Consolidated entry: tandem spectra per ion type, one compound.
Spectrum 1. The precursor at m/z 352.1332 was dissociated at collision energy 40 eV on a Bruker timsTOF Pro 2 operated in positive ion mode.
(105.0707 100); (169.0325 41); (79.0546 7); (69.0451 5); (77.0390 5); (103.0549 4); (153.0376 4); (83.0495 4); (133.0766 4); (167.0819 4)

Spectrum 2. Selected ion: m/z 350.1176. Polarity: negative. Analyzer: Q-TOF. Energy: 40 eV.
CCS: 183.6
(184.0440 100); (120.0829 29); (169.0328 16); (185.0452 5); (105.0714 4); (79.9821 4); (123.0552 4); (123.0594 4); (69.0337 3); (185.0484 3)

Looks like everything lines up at 351.1259 from 352.1332 as [M+H]+; 351.1249 from 350.1176 as [M-H]- neutral.
Q: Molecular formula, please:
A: C16H21N3O4S
Q: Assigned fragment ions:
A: from the [M-H]- precursor, 184.0440 C8H10NO2S-, 169.0328 C8H9O2S-, 123.0552 C6H7N2O-, 105.0714 C8H9-, 79.9821 H2NO2S-
Q: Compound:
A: 3,4-dimethyl-N-{[(2S,3S)-2-(3-methyl-1,2,4-oxadiazol-5-yl)oxolan-3-yl]methyl}benzene-1-sulfonamide
Q: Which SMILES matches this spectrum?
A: Cc1noc(C2OCCC2CNS(=O)(=O)c2ccc(C)c(C)c2)n1
